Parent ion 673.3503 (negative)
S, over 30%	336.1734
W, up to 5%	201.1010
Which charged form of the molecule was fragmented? [2M-H]-. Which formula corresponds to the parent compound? C20H23N3O2. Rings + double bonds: 11. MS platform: Bruker timsTOF Pro 2. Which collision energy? 20 eV. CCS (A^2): 248.7.
